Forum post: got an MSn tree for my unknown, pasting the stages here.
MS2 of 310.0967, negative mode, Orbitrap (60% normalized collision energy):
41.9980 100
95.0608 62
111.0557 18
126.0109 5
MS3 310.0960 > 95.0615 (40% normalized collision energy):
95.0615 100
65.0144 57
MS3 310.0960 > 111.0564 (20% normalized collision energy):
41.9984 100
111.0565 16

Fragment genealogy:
C14H17ClN3O3- -(C9H10ClNO3)-> C5H7N2-
C14H17ClN3O3- -(C9H10ClNO2)-> C5H7N2O-
Precursor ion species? [M-H]-. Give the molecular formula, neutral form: C14H18ClN3O3. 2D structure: C(C)OC(=O)N1CCN(C(=O)Nc2cccc(Cl)c2)CC1. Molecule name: ethyl 4-[(3-chlorophenyl)carbamoyl]piperazine-1-carboxylate.
